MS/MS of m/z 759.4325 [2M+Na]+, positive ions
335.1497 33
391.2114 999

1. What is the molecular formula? C21H28N4O2
2. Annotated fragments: 391.2114 C21H28N4NaO2+; 335.1497 C19H19N4O2+
3. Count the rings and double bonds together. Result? 10
4. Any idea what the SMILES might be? Cc1nn(C(C)(C)C)cc1C(=O)N1CCCN(C(=O)c2ccccc2)CC1
5. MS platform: Bruker timsTOF Pro 2
6. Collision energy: 60 eV
7. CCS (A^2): 276.5
